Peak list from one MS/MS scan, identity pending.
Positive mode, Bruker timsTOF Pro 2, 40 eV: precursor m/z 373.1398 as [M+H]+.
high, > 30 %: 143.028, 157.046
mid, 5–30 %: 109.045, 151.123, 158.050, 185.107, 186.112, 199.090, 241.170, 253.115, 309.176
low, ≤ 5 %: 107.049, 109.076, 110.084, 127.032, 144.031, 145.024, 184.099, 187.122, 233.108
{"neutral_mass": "372.1319", "precursor_ion": "C17H23F2N2O3S+", "fragments": "157.046 C8H7F2O+, 143.028 C5H7N2OS+, 109.045 C7H6F+", "formula": "C17H22F2N2O3S", "rdbe": "7", "groups": "sulfone, benzene ring, imidazole", "smiles": "CCCCn1c(S(=O)(=O)Cc2cccc(OC(F)F)c2)nc(C)c1C"}
